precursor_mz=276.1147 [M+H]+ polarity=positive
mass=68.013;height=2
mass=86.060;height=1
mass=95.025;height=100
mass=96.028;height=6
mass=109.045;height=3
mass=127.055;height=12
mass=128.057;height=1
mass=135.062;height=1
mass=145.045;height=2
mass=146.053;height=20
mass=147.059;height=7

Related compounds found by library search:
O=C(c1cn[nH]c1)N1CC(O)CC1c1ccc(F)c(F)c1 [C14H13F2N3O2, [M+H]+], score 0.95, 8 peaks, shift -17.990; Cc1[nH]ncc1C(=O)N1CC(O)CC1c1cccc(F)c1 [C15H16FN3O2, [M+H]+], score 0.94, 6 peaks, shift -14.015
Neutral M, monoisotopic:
275.1070
From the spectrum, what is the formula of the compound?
C14H14FN3O2
Major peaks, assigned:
146.053 C10H7F+; 95.025 C4H3N2O+
Which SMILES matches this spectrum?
O=C(c1cn[nH]c1)N1CC(O)CC1c1ccc(F)cc1
Which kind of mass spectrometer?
Bruker timsTOF Pro 2
Which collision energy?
60 eV
CCS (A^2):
160.6
